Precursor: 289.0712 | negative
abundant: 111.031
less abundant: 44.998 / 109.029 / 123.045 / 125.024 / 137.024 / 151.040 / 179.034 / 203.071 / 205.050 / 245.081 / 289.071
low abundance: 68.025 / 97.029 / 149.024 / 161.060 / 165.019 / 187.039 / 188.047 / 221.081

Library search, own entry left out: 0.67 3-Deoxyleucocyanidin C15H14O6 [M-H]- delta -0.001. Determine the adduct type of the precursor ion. [M-H]-. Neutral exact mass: 290.0790. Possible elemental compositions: C11H18F4S2 (-0.4 ppm), C10H21Cl2FN2S (-0.6 ppm), C8H17ClF2N4OS (+1.8 ppm), C15H14O6 (-1.9 ppm), C6H16F2N6OS2 (-3.6 ppm); 25 CHNOPSFCl formulas within 5 ppm. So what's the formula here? C15H14O6. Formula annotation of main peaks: 245.081 C14H13O4-; 203.071 C12H11O3-; 151.040 C8H7O3-; 125.024 C6H5O3-; 109.029 C6H5O2-. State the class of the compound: Flavans. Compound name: (+)-catechin. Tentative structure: C1(O)Cc2c(O)cc(O)cc2OC1c1ccc(O)c(O)c1. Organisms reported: Camellia sinensis, Vitis vinifera, Malus pumila, Malus domestica and 506 more. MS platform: Orbitrap ID-X. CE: NCE 30%.
